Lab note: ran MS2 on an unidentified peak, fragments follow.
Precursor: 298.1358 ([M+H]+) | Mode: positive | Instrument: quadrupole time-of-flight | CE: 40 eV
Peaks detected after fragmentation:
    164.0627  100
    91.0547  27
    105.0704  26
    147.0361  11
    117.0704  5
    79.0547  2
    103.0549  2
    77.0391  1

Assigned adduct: [M+H]+. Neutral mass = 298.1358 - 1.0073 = 297.1285 Da.
formula_candidates=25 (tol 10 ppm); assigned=C17H16FN3O; error=+2.6 ppm; rdbe=11
The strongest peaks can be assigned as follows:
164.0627 C8H7FN3+, loss of C9H10O
147.0361 C8H4FN2+, loss of C9H13NO
117.0704 C9H9+, loss of C8H8FN3O
105.0704 C8H9+, loss of C9H8FN3O
91.0547 C7H7+, loss of C10H10FN3O; benzyl/tropylium
Assign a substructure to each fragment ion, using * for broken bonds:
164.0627 *Nc1ncnc2ccc(F)cc12
147.0361 *c1ncnc2ccc(F)cc12
117.0704 *CCC(*)c1ccccc1
105.0704 *CC(*)c1ccccc1
Verdict: OCCC(Nc1ncnc2ccc(F)cc12)c1ccccc1 (formula C17H16FN3O).
